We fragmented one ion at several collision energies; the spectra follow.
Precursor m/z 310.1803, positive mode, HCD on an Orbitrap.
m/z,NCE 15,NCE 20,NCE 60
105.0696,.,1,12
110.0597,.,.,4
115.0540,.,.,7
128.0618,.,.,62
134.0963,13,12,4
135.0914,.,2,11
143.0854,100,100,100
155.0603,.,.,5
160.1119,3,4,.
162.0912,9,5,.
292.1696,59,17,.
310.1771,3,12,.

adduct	[M+H]+
fragments	292.1696 C20H22NO+; 143.0854 C11H11+; 134.0963 C9H12N+; 128.0618 C10H8+; 105.0696 C8H9+
formula	C20H23NO2
smiles	Cc1cccc(CC(=O)NCC2(O)CCc3ccccc3C2)c1
